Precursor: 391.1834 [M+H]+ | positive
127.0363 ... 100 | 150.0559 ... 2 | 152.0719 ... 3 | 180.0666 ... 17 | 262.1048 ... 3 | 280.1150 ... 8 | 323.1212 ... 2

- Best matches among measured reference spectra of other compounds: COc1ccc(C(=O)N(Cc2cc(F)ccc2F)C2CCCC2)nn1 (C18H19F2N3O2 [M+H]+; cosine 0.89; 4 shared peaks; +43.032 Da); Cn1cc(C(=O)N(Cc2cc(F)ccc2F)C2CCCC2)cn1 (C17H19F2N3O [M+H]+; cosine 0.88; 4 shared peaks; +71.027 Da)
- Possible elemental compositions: C12H26F3N6O3P (+1.3 ppm), C21H24F2N2O3 (+1.6 ppm), C14H27N6O5P (-4.9 ppm), C10H28FN8O3PS (+8.8 ppm); 104 CHNOPSFCl formulas within 10 ppm
- Formula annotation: C21H24F2N2O3
- Which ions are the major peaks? 180.0666 C9H10NO3+; 127.0363 C7H5F2+
- Best-matching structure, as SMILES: O=C(c1coc(C2CCOCC2)n1)N(Cc1cc(F)ccc1F)C1CCCC1
- Compound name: N-cyclopentyl-N-[(2,5-difluorophenyl)methyl]-2-(oxan-4-yl)-1,3-oxazole-4-carboxamide
- Instrument: Bruker timsTOF Pro 2
- Which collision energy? 40 eV
- Collision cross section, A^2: 195.8
